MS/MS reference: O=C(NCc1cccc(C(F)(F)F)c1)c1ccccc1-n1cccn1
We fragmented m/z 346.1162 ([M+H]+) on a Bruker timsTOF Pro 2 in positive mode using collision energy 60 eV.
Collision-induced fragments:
mz,intensity,formula
77.039,73,C6H5+
89.039,258,C7H5+
90.034,56,C6H4N+
92.049,21,C6H6N+
102.034,138,C7H4N+
104.026,67,
104.050,40,C7H6N+
115.055,47,
116.050,616,C8H6N+
120.045,27,C7H6NO+
128.050,87,C9H6N+
130.029,168,C8H4NO+
142.053,73,C9H6N2+
143.061,84,C9H7N2+
144.045,254,
145.040,246,
153.045,99,C10H5N2+
171.056,999,C10H7N2O+
